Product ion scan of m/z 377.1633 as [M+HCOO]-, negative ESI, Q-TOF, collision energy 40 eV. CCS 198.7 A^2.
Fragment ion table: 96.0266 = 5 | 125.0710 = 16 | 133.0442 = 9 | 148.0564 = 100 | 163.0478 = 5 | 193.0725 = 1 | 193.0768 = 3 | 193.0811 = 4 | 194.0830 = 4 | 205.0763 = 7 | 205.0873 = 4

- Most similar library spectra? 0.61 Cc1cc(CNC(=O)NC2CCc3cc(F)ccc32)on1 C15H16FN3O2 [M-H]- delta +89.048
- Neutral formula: C17H21FN4O2
- Annotate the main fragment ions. 148.0564 C9H7FN-; 133.0442 C9H6F-; 125.0710 C6H9N2O-
- Which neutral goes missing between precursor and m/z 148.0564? C9H15N3O4
- Please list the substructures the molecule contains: urea; benzene ring; aryl fluoride
- Candidate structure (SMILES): CC(C)c1noc(CCNC(=O)NC2CCc3cc(F)ccc32)n1
